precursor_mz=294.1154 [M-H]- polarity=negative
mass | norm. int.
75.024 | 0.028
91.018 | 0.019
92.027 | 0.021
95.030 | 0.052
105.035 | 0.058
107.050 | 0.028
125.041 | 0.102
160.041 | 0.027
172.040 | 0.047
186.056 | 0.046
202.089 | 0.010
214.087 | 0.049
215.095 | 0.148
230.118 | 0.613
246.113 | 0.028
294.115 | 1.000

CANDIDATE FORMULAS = C15H18FNO4 (+2.3 ppm), C12H23Cl2N3O (+2.9 ppm), C11H23ClN3O2P (+3.5 ppm), C10H19ClFN5O2 (+5.2 ppm), C12H18N5O2P (+9.7 ppm); 27 CHNOPSFCl formulas within 10 ppm
FORMULA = C15H18FNO4
FRAGMENTS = 230.118 C14H16NO2-; 215.095 C13H13NO2-; 125.041 C7H6FO-
GROUPS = carboxylic acid, amide, methoxy, benzene ring, aryl fluoride
SMILES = COc1cccc(C(=O)NC2(C(=O)O)CCCCC2)c1F
INSTRUMENT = Bruker timsTOF Pro 2
COLLISION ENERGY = stepped 20/40/60 eV
CCS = 172.7
